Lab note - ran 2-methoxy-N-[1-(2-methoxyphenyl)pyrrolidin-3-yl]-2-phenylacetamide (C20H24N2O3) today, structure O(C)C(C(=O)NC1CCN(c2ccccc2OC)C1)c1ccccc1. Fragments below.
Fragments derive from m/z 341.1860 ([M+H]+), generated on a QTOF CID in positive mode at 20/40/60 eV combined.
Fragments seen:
77.039:6 <C6H5+>
91.055:17 <C7H7+>
96.082:3 <C6H10N+>
120.045:12 <C7H6NO+>
121.061:35
130.066:3 <C9H8N+>
131.074:3 <C9H9N+>
132.075:4
133.054:6 <C8H7NO+>
134.061:10 <C8H8NO+>
136.076:24 <C8H10NO+>
159.069:11 <C10H9NO+>
160.076:14 <C10H10NO+>
174.092:34 <C11H12NO+>
175.099:20 <C11H13NO+>
191.119:20 <C11H15N2O+>
308.128:3 <C19H18NO3+>
309.159:17 <C19H21N2O2+>
325.154:3 <C19H21N2O3+>
341.187:100 <C20H25N2O3+>
CCS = 181.3
